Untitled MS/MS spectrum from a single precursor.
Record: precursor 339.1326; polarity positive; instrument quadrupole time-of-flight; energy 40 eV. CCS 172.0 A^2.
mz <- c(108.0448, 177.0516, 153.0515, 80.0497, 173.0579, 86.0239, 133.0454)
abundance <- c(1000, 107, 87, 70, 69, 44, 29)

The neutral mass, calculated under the [M+H]+ assumption, is 339.1326 - 1.0073 = 338.1253 Da.
Taking C17H17F3N2O2 from the 69 candidates at 10 ppm (+3.3 ppm error, RDBE 9).
Assign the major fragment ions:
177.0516 C11H7F2+, loss of C6H11FN2O2
173.0579 C9H8F3+, loss of C8H10N2O2
153.0515 C9H7F2+, loss of C8H11FN2O2
108.0448 C6H6NO+, loss of C11H12F3NO
86.0239 C3H4NO2+, loss of C14H14F3N
80.0497 C5H6N+, loss of C12H12F3NO2
Assigned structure Cn1cccc1C(=O)N1CC(O)CC1c1cccc(C(F)(F)F)c1; molecular formula C17H17F3N2O2.
